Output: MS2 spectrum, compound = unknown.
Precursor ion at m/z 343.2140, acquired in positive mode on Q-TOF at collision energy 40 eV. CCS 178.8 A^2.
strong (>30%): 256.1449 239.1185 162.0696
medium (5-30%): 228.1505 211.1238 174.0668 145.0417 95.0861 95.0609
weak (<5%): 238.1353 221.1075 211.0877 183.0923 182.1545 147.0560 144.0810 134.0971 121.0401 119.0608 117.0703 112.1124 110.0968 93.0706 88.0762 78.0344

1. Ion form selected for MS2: [M+H]+
2. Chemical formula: C19H26N4O2
3. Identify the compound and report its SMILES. O=c1cc(NCC2(N3CCOCC3)CCCCC2)nc2ccccn12
